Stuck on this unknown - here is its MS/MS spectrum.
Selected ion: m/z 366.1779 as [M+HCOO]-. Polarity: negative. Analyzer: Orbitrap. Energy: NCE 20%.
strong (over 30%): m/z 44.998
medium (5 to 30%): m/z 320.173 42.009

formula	C15H23N5O3
smiles	COc1c(CNc2nnnn2CCCC)ccc(OC)c1OC
